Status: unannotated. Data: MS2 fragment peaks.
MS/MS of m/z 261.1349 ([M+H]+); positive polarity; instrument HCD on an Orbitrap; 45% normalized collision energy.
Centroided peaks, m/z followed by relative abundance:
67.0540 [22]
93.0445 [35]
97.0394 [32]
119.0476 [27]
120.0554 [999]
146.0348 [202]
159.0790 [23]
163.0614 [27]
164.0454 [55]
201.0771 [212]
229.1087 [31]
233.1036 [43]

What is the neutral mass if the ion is [M+H]+? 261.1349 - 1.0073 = 260.1276 Da.
Entry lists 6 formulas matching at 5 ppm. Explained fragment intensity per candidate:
C13H16N4O2 +1.1 ppm, 100%
C13H24OS2 +2.9 ppm, 20%
C8H17ClN8 +4.4 ppm, 29%
C13H16N4O2 explains m/z 229.1087 as C12H13N4O+, a fragment for which C8H17ClN8 has no subformula.
Scoring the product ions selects C13H16N4O2 (mass error +1.1 ppm, RDBE 8).
What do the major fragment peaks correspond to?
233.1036 C11H13N4O2+, loss of ethylene (C2H4)
229.1087 C12H13N4O+, loss of methanol (CH4O)
201.0771 C10H9N4O+, loss of C3H8O
146.0348 C7H4N3O+, loss of C6H13NO
120.0554 C6H6N3+, loss of C7H11NO2
Substructure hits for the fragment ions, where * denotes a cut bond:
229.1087 *C1(CNC(=O)c2cnc3cccnn23)CCC1
146.0348 *C(=O)c1cnc2cccnn12
120.0554 *c1cnc2cccnn12
This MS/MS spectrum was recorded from COC1(CNC(=O)c2cnc3cccnn23)CCC1, which has the formula C13H16N4O2.
